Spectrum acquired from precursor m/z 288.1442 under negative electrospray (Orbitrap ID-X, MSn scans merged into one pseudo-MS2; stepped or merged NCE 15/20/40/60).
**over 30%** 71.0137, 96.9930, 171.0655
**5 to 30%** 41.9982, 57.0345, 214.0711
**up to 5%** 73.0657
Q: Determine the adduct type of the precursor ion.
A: [M-H]-
Q: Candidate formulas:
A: C13H23NO6 (-3.7 ppm), C9H19F4N5O (-3.8 ppm), C11H22F3NO4 (+4.8 ppm); 6 CHNOPSFCl formulas within 5 ppm
Q: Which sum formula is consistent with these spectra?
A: C13H23NO6
Q: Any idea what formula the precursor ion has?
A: C13H22NO6-
Q: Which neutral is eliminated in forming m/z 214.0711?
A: C4H10O
Q: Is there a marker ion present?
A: 41.9982 = cyanate
Q: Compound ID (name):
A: BOC-D-ASP(OTBU)-OH
Q: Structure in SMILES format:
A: CC(C)(C)OC(=O)CC(NC(=O)OC(C)(C)C)C(=O)O
